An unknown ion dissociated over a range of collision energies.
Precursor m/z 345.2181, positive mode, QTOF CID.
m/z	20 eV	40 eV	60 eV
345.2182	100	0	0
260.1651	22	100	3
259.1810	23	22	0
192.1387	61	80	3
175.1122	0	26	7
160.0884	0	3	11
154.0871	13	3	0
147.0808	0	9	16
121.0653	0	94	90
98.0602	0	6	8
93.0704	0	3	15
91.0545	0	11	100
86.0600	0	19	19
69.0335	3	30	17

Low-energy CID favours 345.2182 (C20H29N2O3+), whereas high-energy CID favours 91.0545 (C7H7+).
{"adduct": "[M+H]+", "fragments": "260.1651 C16H22NO2+, 259.1810 C16H23N2O+, 192.1387 C12H18NO+, 175.1122 C12H15O+, 160.0884 C11H12O+, 154.0871 C8H12NO2+, 147.0808 C10H11O+, 121.0653 C8H9O+", "formula": "C20H28N2O3", "smiles": "COc1ccccc1CC1CCCN1C(=O)CCCNC(=O)C1CC1"}
